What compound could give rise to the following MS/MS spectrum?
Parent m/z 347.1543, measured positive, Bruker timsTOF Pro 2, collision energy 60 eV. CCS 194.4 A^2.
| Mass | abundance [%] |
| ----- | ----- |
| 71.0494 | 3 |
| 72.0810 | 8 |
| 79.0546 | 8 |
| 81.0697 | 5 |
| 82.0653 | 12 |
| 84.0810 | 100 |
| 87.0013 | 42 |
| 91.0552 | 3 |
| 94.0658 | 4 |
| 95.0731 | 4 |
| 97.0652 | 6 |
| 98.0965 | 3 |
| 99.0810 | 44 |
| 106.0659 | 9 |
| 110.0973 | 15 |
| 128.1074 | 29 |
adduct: [M+H]+
formula: C17H22N4O2S
name: N-(4-methylphenyl)-5-({[1-(oxolan-2-yl)ethyl]amino}methyl)-1,3,4-thiadiazole-2-carboxamide
smiles: Cc1ccc(NC(=O)c2nnc(CNC(C)C3CCCO3)s2)cc1
